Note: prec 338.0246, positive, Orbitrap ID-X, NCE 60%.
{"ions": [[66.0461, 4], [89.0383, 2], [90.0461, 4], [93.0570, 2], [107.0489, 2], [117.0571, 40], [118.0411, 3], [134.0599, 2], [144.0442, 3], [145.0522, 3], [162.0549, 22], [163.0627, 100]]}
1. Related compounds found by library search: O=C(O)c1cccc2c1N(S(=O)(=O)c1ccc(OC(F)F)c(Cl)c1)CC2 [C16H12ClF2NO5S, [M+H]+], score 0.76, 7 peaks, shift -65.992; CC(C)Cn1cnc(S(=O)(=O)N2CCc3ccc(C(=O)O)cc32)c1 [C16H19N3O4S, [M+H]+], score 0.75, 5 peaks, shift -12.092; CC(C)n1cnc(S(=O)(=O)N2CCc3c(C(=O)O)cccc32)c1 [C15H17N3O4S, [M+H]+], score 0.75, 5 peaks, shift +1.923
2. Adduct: [M+H]+
3. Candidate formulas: C15H12ClNO4S (-0.7 ppm), C11H13FNO6PS (-3.6 ppm), C9H7F3N5O4P (-4.3 ppm); 51 CHNOPSFCl formulas within 5 ppm
4. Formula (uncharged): C15H12ClNO4S
5. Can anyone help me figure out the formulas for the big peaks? 163.0627 C9H9NO2+; 162.0549 C9H8NO2+; 145.0522 C9H7NO+; 144.0442 C9H6NO+; 117.0571 C8H7N+; 90.0461 C7H6+
6. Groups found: carboxylic acid; aniline nitrogen; sulfonamide; benzene ring; aryl chloride
7. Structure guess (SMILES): O=C(O)c1cccc2c1N(S(=O)(=O)c1ccccc1Cl)CC2
